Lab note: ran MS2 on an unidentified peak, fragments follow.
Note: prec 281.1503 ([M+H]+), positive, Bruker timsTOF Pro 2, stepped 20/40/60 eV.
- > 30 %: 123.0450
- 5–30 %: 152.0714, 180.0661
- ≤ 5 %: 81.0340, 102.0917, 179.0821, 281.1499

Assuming [M+H]+, what neutral mass results? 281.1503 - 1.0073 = 280.1430 Da.
Q: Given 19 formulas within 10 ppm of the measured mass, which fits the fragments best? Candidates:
C14H20N2O4 +2.6 ppm, 100%
C12H22F2N2OS +3.3 ppm, 21%
C9H21ClN6O2 +5.6 ppm, 18%
C8H21N6O3P +6.2 ppm, 23%
C14H21ClN4 -8.7 ppm, 75%
m/z 152.0714 -> C8H10NO2+ (from C14H20N2O4); no match within C14H21ClN4.
Assigned: C14H20N2O4; ppm error +2.6; rings + double bonds 6.
MS2 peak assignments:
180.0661 C9H10NO3+, loss of C5H11NO
152.0714 C8H10NO2+, loss of C6H11NO2
123.0450 C7H7O2+, loss of C7H14N2O2
102.0917 C5H12NO+, loss of C9H9NO3
81.0340 C5H5O+, loss of C9H16N2O3
Assigned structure Cc1cc(C(=O)NCC(=O)NC2(C)CCOC2)c(C)o1; molecular formula C14H20N2O4.
